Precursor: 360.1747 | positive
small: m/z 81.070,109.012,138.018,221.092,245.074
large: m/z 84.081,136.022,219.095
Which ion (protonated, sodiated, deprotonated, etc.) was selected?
[M+H]+
Give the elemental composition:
C19H25N3O2S
Annotate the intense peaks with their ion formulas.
245.074 C13H13N2OS+, 219.095 C12H15N2S+, 136.022 C7H6NS+, 84.081 C5H10N+
Annotation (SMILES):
C1(NC(=O)N2CCCCC2c2nc3ccccc3s2)CCC(O)CC1
MS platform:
Bruker timsTOF Pro 2
Collision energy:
stepped 20/40/60 eV
Collision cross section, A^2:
190.5
